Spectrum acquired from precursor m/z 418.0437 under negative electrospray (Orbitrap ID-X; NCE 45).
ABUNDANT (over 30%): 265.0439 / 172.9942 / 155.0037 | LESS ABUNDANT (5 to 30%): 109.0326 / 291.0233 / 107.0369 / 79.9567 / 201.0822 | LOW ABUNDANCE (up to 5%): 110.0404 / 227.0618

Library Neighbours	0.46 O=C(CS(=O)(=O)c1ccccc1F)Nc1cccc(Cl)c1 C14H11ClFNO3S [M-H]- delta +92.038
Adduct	[M-H]-
Neutral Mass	419.0507
Candidate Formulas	C19H15ClFN3O3S (+0.7 ppm), C12H21Cl2FN5O2PS (-1.2 ppm), C8H18Cl2F3N7O3S (-2.7 ppm); 133 CHNOPSFCl formulas within 5 ppm
Formula	C19H15ClFN3O3S
Precursor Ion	C19H14ClFN3O3S-
Fragments	79.9567 O3S-
Smiles	O=C(Nc1ccc(Cl)cc1)Nc1ccc(S(=O)(=O)Nc2ccc(F)cc2)cc1
Name	4-{[(4-chloroanilino)carbonyl]amino}-N-(4-fluorophenyl)benzenesulfonamide
